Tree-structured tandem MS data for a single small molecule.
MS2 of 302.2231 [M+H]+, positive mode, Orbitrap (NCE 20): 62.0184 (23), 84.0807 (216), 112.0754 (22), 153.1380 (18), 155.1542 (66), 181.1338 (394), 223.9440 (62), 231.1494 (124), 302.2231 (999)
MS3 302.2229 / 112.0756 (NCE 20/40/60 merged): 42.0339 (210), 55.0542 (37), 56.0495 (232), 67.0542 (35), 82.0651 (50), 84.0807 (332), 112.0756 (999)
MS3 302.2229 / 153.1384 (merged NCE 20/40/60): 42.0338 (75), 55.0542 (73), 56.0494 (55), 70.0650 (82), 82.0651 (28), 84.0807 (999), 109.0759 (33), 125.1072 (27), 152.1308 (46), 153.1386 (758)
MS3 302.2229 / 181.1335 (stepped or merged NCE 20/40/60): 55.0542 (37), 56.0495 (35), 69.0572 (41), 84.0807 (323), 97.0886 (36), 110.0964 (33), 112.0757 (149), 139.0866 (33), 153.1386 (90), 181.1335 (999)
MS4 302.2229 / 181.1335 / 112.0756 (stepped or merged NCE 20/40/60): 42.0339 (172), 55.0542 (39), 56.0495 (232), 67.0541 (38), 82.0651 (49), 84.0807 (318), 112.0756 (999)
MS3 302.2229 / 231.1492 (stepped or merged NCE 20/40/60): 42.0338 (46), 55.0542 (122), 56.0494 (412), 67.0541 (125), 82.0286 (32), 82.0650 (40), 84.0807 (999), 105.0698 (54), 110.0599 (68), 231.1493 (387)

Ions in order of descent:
C18H28N3O+, minus C12H18N2 gives C6H10NO+
C18H28N3O+, minus C9H11NO gives C9H17N2+
C18H28N3O+, minus C8H11N gives C10H17N2O+, minus C4H7N gives C6H10NO+
C18H28N3O+, minus C4H9N gives C14H19N2O+
{"formula": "C18H27N3O", "smiles": "Cc1ccc(C)c(NC(=O)N2CCCC(N3CCCC3)C2)c1"}
